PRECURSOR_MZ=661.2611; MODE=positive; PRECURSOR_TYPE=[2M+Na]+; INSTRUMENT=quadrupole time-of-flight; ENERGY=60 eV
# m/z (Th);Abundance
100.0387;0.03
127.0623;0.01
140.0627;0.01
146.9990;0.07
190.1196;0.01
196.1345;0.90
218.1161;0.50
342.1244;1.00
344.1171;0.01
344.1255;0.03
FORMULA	C16H21N3O2S
FRAGMENTS	342.1244 C16H21N3NaO2S+; 146.9990 C5H4N2NaS+
SMILES	c1(-c2ccsc2)noc(CCC(=O)N2C(C)CCCC2C)n1
